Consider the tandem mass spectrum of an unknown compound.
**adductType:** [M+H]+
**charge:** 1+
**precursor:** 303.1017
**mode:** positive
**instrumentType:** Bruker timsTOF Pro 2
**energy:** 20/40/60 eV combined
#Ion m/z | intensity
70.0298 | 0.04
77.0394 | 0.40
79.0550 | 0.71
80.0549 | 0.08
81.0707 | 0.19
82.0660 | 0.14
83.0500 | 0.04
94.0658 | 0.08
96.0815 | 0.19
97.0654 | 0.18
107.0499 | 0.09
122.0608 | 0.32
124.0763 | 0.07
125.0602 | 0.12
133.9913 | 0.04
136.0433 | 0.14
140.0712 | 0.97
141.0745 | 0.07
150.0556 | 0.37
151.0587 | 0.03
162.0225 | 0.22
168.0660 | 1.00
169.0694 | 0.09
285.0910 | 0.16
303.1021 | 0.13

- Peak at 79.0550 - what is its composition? C6H7+
- Neutral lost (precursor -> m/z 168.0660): C4H9NO2S
- Formula: C12H18N2O5S
- What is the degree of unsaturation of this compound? 5
- What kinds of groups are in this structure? carboxylic acid; sulfone; urea; piperidine
- Structure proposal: O=C(O)C1C2CCN(C(=O)N3CCS(=O)(=O)CC3)CC21
- Library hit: 3-(1,1-dioxo-1lambda6-thiomorpholine-4-carbonyl)-3-azabicyclo[4.1.0]heptane-7-carboxylic acid
